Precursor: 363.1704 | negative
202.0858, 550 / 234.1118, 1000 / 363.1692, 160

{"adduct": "[M-H]-", "neutral_mass": "364.1787", "candidate_formulas": "C17H25ClN6O (-0.4 ppm), C14H28N4O5S (-1.0 ppm), C22H24N2O3 (-2.8 ppm), C9H23F3N8O4 (-4.8 ppm); 29 CHNOPSFCl formulas within 5 ppm", "formula": "C22H24N2O3", "fragments": "234.1118 C13H16NO3-, 202.0858 C12H12NO2-", "smiles": "COC(=O)C(Cc1c[nH]c2ccccc12)NC(=O)c1c(C)cc(C)cc1C", "instrument": "Orbitrap ID-X", "collision_energy": "15% (normalized)"}
